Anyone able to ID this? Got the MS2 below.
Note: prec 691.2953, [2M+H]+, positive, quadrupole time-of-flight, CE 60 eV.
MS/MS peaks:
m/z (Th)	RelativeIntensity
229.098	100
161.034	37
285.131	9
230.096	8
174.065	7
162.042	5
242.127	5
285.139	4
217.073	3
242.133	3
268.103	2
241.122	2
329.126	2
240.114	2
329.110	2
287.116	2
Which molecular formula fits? C16H19N5O4
Moieties: amide, benzene ring, imidazole
Which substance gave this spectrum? 2-[(1-cyclopentyl-2-oxo-2,3-dihydro-1H-1,3-benzodiazol-5-yl)formamido]propanediamide
Any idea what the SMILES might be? C1CCC(n2c(=O)[nH]c3cc(C(=O)NC(C(N)=O)C(N)=O)ccc32)C1
